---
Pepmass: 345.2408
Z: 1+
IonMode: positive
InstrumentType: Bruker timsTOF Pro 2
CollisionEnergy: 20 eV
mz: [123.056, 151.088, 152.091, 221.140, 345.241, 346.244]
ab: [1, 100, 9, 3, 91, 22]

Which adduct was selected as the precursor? [M+H]+. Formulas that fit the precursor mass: C17H32F4O2 (-0.9 ppm), C17H33ClN4O (-2.2 ppm), C18H28N6O (+3.1 ppm), C17H32N2O5 (+7.0 ppm), C20H37ClS (+8.9 ppm); 17 CHNOPSFCl formulas within 10 ppm. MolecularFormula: C18H28N6O. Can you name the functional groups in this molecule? amide, piperidine, pyrazole. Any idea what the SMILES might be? CCn1nc(C)c(C(=O)N2CCCC(c3nncn3C(C)C)C2)c1C.
